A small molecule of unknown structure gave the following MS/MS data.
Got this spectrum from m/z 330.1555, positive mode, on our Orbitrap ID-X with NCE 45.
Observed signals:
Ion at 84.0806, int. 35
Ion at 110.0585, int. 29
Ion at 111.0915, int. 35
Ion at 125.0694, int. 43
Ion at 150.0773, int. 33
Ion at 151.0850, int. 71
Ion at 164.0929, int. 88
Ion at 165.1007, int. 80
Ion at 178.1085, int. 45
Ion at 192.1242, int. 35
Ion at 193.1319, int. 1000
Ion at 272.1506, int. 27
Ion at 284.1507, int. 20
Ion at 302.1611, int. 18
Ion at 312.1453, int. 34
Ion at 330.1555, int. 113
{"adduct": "[M+H]+", "formula": "C16H19N5O3", "smiles": "c1cc2c(cc1OCc1nc(N)nc(N3CCCCC3)n1)OCO2"}
